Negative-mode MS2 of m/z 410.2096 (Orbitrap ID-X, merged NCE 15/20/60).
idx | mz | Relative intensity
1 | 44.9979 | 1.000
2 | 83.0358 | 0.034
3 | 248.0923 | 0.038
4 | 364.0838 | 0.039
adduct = [M+HCOO]-
formula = C19H28FN3O3
precursor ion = C20H29FN3O5-
groups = alcohol; methoxy; tertiary amine; urea; benzene ring; pyrrolidine
smiles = C(NC(=O)N1CCC(F)(CO)C1)C(c1ccccc1OC)N1CCCC1
